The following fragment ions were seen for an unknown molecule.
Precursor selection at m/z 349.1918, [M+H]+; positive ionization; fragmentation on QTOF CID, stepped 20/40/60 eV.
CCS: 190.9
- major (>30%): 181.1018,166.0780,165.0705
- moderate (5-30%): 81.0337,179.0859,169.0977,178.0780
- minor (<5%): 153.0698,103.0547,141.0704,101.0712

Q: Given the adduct [M+H]+, what is the neutral mass? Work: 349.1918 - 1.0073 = 348.1845 Da.
The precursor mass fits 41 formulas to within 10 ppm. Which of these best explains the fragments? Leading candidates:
C22H24N2O2 +2.1 ppm, 100%
C12H22F2N8O2 +3.3 ppm, 96%
C15H21FN8O +6.6 ppm, 96%
The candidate C22H24N2O2 wins on explained fragment intensity; error +2.1 ppm, RDBE 12.
Product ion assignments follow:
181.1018 C14H13+, loss of C8H12N2O2
179.0859 C14H11+, loss of C8H14N2O2
178.0780 C14H10+, loss of C8H15N2O2
169.0977 C8H13N2O2+, loss of C14H12
166.0780 C13H10+, loss of C9H15N2O2
165.0705 C13H9+, loss of C9H16N2O2
153.0698 C12H9+, loss of C10H16N2O2
103.0547 C8H7+, loss of C14H18N2O2
81.0337 C5H5O+, loss of C17H20N2O
Fragments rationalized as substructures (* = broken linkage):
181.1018 *C(C)c1ccc(-c2ccccc2)cc1
179.0859 *C(C)c1ccc(-c2ccccc2)cc1
169.0977 *NCC(=O)N(C)Cc1ccco1
166.0780 *C(*)c1ccc(-c2ccccc2)cc1
Solution: 2-[(1-{[1,1'-biphenyl]-4-yl}ethyl)amino]-N-[(furan-2-yl)methyl]-N-methylacetamide (C22H24N2O2), SMILES CC(NCC(=O)N(C)Cc1ccco1)c1ccc(-c2ccccc2)cc1.
